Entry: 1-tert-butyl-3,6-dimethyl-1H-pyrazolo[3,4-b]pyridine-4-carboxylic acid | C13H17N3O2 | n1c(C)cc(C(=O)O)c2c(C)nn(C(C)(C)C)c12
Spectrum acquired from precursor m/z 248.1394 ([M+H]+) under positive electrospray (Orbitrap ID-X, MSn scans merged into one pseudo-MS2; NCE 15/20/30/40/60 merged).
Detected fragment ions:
65.0385:27 77.0385:24 78.0337:22 80.0493:33 91.0541:22 92.0494:21 95.0491:32 105.0447:22 107.0603:35 108.0807:21 120.0807:80 136.0756:96 164.0706:46 164.0819:35[C8H10N3O+] 192.0769:999[C9H10N3O2+] 248.1397:37[C13H18N3O2+]
